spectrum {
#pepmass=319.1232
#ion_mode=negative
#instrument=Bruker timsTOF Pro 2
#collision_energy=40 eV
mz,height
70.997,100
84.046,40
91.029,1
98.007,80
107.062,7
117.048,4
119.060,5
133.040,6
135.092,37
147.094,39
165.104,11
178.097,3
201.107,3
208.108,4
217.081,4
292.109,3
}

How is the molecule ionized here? [M-H]-. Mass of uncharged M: 320.1307. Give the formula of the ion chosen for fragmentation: C15H19N4O2S-. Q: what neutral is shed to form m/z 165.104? C6H6N2OS. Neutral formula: C15H20N4O2S. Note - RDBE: 8. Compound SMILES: CCn1cc(C2OCCC2C(=O)NCc2scnc2C)cn1. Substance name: (2S,3S)-2-(1-ethyl-1H-pyrazol-4-yl)-N-[(4-methyl-1,3-thiazol-5-yl)methyl]oxolane-3-carboxamide.
